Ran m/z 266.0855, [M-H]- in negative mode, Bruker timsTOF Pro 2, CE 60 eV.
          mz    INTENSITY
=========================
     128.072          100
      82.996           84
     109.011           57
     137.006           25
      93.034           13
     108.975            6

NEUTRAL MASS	267.0929
FORMULA	C13H17NO3S
FRAGMENTS	137.006 C7H5OS-, 128.072 C6H10NO2-, 109.011 C6H5S-, 93.034 C6H5O-, 82.996 C4H3S-
SMILES	O=C(O)C1CCCCN1C(=O)CCc1ccsc1
